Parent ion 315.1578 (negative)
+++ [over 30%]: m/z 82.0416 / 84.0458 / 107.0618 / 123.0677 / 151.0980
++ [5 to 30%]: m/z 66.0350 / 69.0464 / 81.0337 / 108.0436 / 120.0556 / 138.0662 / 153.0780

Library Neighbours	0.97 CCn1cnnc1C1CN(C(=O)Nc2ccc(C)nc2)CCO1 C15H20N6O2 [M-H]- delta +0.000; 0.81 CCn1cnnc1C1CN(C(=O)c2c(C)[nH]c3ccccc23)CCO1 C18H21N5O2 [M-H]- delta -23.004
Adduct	[M-H]-
Neutral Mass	316.1648
Candidate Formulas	C15H20N6O2 (+1.0 ppm), C14H24F4O3 (-3.4 ppm), C14H25ClN4O2 (-4.8 ppm), C19H24O4 (-7.5 ppm), C13H19F3N6 (+8.7 ppm); 31 CHNOPSFCl formulas within 10 ppm
Formula	C15H20N6O2
Name	2-(4-ethyl-4H-1,2,4-triazol-3-yl)-N-(5-methylpyridin-3-yl)morpholine-4-carboxamide
Smiles	CCn1cnnc1C1CN(C(=O)Nc2cncc(C)c2)CCO1
Instrument	Bruker timsTOF Pro 2
Collision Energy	40 eV
Ccs	178.3
